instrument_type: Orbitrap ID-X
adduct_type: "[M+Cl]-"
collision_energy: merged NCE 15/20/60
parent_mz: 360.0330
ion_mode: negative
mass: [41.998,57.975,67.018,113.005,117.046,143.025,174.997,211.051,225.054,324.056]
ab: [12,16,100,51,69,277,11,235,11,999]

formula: C15H11N5O2S
groups: amide, benzene ring, furan
name: N-[4-(3-methyl[1,2,4]triazolo[3,4-b][1,3,4]thiadiazol-6-yl)phenyl]-2-furamide
smiles: c1(NC(=O)c2ccco2)ccc(-c2nn3c(C)nnc3s2)cc1
